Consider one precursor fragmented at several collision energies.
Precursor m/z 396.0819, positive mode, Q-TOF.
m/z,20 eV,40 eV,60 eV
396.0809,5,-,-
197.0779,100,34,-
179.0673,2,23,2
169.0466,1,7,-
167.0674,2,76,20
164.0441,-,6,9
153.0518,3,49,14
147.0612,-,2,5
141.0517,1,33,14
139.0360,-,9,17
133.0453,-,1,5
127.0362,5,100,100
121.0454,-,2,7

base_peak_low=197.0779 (C11H11F2O+); base_peak_high=127.0362 (C7H5F2+)
{"adduct": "[M+H]+", "fragments": "197.0779 C11H11F2O+, 179.0673 C11H9F2+, 167.0674 C10H9F2+, 153.0518 C9H7F2+, 141.0517 C8H7F2+, 139.0360 C8H5F2+, 127.0362 C7H5F2+", "formula": "C19H16ClF2NO4", "name": "N-(6-chloro-1,3-dioxaindan-5-yl)-4-(2,4-difluorophenyl)oxane-4-carboxamide", "smiles": "O=C(Nc1cc2c(cc1Cl)OCO2)C1(c2ccc(F)cc2F)CCOCC1"}
